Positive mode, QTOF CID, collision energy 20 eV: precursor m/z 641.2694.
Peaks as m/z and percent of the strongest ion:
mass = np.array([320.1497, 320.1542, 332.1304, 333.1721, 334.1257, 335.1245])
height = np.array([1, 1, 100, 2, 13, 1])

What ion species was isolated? [2M+Na]+. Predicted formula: C16H23NO3S.
